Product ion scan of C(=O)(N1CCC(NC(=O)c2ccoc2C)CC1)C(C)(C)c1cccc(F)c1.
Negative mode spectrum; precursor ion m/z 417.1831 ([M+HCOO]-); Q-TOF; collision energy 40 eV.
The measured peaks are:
81.0347 = 0.05 C5H5O-; 89.0246 = 0.03; 124.0397 = 0.11 C6H6NO2-; 205.0983 = 0.02 C11H13N2O2-; 206.1062 = 0.07 C11H14N2O2-; 301.1360 = 0.12 C17H18FN2O2-; 371.1762 = 1.00 C21H24FN2O3-
Ion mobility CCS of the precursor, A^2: 203.1
